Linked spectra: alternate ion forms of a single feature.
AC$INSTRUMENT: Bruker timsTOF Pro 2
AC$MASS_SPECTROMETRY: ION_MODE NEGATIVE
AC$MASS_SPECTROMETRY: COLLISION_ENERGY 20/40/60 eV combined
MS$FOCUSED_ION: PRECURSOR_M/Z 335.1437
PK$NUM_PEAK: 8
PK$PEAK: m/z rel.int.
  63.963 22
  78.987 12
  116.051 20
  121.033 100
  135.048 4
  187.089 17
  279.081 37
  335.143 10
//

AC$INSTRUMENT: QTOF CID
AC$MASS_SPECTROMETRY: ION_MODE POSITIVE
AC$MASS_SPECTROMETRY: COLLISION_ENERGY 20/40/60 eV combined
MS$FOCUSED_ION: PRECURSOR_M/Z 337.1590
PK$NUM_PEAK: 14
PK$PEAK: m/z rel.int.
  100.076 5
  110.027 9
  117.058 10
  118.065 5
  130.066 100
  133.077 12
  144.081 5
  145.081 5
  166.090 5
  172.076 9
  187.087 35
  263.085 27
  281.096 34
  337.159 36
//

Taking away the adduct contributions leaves 336.1510 from 335.1437 as [M-H]-, 336.1517 from 337.1590 as [M+H]+.
{"formula": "C17H24N2O3S", "fragments": "from the [M+H]+ precursor, 281.096 C13H17N2O3S+; 263.085 C13H15N2O2S+; 187.087 C11H11N2O+; 130.066 C9H8N+; 117.058 C8H7N+", "smiles": "CC(C)(C)S(=O)(=O)CCNC(=O)CCn1ccc2ccccc21", "name": "3-(1H-indol-1-yl)-N-[2-(2-methylpropane-2-sulfonyl)ethyl]propanamide"}
